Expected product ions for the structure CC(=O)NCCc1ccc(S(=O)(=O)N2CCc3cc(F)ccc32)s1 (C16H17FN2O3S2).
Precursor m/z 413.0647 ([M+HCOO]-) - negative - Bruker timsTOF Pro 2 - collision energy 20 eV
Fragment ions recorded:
166.034 0.048, 168.050 0.051, 172.974 0.209, 200.019 0.044, 232.010 0.550, 296.021 0.236, 308.022 0.152, 367.060 1.000, 413.065 0.161
CCS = 182.5
